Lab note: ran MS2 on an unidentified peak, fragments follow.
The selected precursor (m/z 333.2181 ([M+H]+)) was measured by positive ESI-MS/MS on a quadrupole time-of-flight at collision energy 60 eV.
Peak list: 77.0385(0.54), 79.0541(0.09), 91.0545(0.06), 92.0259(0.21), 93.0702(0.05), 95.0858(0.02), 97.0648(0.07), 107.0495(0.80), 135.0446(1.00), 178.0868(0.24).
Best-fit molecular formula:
C19H28N2O3
Propose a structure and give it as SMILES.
c1cc(OC)cc(C(=O)NCCNC2C3CCCOC3C2(C)C)c1
